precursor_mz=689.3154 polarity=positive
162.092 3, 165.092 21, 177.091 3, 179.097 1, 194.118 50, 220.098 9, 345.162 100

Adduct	[2M+H]+
Formula	C19H21FN2O3
Fragments	177.091 C11H13O2+; 162.092 C10H12NO+
Smiles	COc1cc2c(cc1OC)CN(C(=O)NCc1cccc(F)c1)CC2
Instrument	Bruker timsTOF Pro 2
Collision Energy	stepped 20/40/60 eV
Ccs	255.2
